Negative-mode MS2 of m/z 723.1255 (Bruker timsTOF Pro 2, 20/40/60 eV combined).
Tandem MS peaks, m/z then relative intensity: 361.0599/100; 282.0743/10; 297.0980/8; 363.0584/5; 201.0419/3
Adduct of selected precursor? [2M-H]-
Neutral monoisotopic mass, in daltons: 362.0660
Neutral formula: C13H13F3N4O3S
Connectivity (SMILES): Cn1ccc(NS(=O)(=O)c2ccc(C(=O)NCC(F)(F)F)cc2)n1
